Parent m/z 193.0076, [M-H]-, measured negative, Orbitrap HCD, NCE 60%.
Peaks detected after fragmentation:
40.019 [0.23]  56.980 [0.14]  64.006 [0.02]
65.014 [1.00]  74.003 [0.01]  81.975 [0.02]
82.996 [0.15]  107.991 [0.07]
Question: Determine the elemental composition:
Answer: C8H6N2O2S
Question: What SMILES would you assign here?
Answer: O=C(O)c1cc(-c2cccs2)[nH]n1
